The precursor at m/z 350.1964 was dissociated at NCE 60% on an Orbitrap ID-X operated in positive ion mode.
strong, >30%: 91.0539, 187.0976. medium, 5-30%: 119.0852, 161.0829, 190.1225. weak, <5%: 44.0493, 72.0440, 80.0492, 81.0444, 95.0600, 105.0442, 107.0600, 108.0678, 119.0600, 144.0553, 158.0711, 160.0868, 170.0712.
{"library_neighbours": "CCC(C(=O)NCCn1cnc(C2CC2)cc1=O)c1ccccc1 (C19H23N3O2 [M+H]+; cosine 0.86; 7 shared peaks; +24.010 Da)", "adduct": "[M+H]+", "candidate_formulas": "C16H28FNO6 (-2.7 ppm), C20H23N5O (-3.3 ppm), C14H27F4NO4 (+4.3 ppm), C20H28FNOS (+4.5 ppm); 16 CHNOPSFCl formulas within 5 ppm", "formula": "C20H23N5O", "rdbe": "12", "smiles": "CCC(C(=O)NCCNc1ccc(-n2cccc2)nn1)c1ccccc1"}
